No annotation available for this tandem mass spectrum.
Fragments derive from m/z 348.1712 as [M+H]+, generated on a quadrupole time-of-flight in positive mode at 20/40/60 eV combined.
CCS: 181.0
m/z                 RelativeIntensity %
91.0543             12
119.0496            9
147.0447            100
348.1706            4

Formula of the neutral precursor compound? C21H21N3O2. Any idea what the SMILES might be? N#Cc1ccccc1N1CCCN(C(=O)c2ccc3c(c2)CCO3)CC1. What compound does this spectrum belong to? 2-[4-(2,3-dihydro-1-benzofuran-5-carbonyl)-1,4-diazepan-1-yl]benzonitrile.
